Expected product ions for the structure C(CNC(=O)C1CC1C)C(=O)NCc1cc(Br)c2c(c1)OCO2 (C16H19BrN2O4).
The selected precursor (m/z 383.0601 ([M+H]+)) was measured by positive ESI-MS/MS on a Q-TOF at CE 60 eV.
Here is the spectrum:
- Abundant [above 30% of base peak]: 78.0466,83.0493,212.9554
- Less abundant [5-30%]: 75.0233,76.0308,77.0388,154.9494,156.9650,182.9449
Ion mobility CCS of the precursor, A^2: 188.8
